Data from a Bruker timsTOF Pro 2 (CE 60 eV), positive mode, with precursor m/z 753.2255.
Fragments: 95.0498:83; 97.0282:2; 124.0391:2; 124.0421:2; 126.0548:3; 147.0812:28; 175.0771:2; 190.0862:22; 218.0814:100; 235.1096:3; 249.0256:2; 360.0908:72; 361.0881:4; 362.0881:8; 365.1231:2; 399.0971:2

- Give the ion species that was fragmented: [2M+H]+
- Which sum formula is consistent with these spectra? C18H20N2O5S
- Calculated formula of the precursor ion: C36H41N4O10S2+
- Which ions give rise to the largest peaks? 360.0908 C18H18NO5S+, 218.0814 C12H12NO3+, 190.0862 C11H12NO2+, 95.0498 C6H7O+
- Give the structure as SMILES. c1(CS(=O)(=O)c2ccccc2)ccc(C(=O)NC2CCCC2C(N)=O)o1
